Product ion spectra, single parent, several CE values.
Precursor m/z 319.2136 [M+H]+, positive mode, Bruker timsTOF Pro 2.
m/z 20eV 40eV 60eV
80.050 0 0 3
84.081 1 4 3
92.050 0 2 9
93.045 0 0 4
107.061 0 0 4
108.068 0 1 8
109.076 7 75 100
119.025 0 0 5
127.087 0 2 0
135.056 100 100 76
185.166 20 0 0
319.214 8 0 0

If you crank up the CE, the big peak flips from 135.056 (C7H7N2O+) to 109.076 (C6H9N2+).
1. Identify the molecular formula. C17H26N4O2
2. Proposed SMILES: Cc1cc(NC(=O)NC2CCN(C(=O)CC(C)C)CC2)ccn1
